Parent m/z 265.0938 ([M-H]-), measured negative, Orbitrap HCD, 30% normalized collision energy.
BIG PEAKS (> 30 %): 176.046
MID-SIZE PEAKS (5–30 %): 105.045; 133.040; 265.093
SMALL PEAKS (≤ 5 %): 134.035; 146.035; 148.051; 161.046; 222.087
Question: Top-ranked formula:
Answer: C11H14N4O4
Question: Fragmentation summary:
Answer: 176.046 C8H6N3O2-, 133.040 C7H5N2O-
Question: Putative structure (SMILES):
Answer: c1[nH]c2c(=O)nc[nH]c2c1C1NC(CO)C(O)C1O
Question: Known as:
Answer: Forodesine
